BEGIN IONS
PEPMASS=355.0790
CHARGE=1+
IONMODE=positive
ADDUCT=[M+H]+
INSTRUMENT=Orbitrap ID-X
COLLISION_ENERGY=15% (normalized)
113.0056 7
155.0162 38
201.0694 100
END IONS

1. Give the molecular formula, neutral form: C15H18N2O4S2
2. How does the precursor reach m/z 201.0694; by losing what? C7H6O2S
3. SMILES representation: CN(C)c1cccc(S(=O)(=O)NC(CC(=O)O)c2cccs2)c1
